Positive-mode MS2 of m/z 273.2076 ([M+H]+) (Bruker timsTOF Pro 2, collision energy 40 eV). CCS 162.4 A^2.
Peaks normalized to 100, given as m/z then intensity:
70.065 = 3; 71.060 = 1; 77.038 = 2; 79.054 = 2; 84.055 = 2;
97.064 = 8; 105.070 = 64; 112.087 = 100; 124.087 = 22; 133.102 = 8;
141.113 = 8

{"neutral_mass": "272.2001", "precursor_ion": "C16H25N4+", "fragments": "141.113 C6H13N4+; 133.102 C10H13+; 124.087 C6H10N3+; 112.087 C5H10N3+; 105.070 C8H9+; 97.064 C4H7N3+; 70.065 C4H8N+", "diagnostic_ions": "77.038 = phenyl", "formula": "C16H24N4", "rdbe": "7", "groups": "secondary amine; benzene ring", "smiles": "CCc1nnc(CNC(CC)c2ccc(C)cc2)n1C"}
